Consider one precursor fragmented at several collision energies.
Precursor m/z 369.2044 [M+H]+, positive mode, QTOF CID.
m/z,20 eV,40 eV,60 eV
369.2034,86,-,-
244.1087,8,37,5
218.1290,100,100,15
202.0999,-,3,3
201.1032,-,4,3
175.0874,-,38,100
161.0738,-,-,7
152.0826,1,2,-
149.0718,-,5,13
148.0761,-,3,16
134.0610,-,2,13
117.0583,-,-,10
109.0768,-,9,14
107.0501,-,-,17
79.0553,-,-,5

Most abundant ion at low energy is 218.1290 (C12H16N3O+); at high energy it is 175.0874 (C10H11N2O+).
Question: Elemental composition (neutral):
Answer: C19H24N6O2
Question: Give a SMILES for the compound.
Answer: Cc1ccc2oc(N3CCN(C(=O)NCCc4cnn(C)c4)CC3)nc2c1
